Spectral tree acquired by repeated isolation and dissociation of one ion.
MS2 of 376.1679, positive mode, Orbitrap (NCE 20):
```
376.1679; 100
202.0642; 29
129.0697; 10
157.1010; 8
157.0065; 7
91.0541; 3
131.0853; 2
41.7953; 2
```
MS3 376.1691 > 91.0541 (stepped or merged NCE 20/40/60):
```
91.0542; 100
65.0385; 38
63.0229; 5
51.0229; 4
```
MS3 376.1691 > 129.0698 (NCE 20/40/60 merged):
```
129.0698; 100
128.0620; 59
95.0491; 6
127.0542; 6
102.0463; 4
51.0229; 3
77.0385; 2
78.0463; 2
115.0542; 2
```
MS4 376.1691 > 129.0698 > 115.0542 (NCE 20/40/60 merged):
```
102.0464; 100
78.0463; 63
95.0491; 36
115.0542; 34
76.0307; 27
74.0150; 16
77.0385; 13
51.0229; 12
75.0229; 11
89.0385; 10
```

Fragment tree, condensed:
C19H26N3O3S+ -(C12H19N3O3S)-> C7H7+
C19H26N3O3S+ -(C9H17N3O3S)-> C10H9+ -(CH2)-> C9H7+
- What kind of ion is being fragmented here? [M+H]+
- State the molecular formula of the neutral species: C19H25N3O3S
- Elucidated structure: CN(C)S(=O)(=O)c1ccc(NCC2(c3ccccc3)CCOCC2)nc1
